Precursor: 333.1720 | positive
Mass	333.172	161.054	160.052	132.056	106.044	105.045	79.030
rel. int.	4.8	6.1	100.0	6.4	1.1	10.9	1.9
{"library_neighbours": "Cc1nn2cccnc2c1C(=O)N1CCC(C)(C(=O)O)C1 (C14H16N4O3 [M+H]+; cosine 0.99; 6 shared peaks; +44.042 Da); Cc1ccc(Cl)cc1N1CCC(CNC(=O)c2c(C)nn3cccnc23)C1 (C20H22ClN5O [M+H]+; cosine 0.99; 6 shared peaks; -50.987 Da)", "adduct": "[M+H]+", "neutral_mass": "332.1637", "formula": "C20H20N4O", "fragments": "160.052 C8H6N3O+, 132.056 C7H6N3+", "smiles": "Cc1nn2cccnc2c1C(=O)NCC1CC12CCc1ccccc12", "instrument": "Bruker timsTOF Pro 2", "collision_energy": "20/40/60 eV combined", "ccs": "170.0"}
